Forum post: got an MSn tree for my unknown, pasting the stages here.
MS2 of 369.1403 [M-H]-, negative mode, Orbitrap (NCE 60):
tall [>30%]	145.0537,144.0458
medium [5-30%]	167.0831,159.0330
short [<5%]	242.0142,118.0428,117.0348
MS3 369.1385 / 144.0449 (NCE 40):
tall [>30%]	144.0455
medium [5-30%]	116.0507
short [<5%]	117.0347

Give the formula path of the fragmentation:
C19H21N4O2S-, minus C10H15N3OS gives C9H6NO-
Formula	C19H22N4O2S
Smiles	c1[nH]c2ccc(OC)cc2c1CC(=O)NC1CCN(c2nccs2)CC1
